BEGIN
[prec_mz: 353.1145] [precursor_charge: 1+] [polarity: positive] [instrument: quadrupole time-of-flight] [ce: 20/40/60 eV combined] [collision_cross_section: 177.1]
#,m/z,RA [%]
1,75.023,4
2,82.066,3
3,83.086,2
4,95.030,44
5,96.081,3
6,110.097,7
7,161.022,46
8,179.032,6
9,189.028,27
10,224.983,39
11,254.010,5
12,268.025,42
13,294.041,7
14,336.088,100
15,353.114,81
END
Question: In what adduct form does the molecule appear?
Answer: [M+H]+
Question: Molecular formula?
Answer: C14H19F3N2O3S
Question: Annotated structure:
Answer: CC(N)C1CCCN(S(=O)(=O)c2cccc(OC(F)(F)F)c2)C1
